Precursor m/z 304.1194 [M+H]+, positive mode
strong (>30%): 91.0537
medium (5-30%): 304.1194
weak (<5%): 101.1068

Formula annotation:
C17H13N5O
Putative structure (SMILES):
O=c1c2nnn(Cc3ccccc3)c2ncn1-c1ccccc1
Instrument:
Orbitrap ID-X
Collision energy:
NCE 20
